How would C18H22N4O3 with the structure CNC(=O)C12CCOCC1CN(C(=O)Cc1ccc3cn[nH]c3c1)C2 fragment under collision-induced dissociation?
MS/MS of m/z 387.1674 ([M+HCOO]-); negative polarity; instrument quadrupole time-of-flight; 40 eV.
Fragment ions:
big peaks (>30%): m/z 157.0407 183.1141
mid-size peaks (5-30%): m/z 126.0925 131.0610 153.1029 254.1293 284.1398 341.1612
small peaks (<5%): m/z 96.0811 108.0813 129.0458 266.1293
CCS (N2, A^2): 196.6
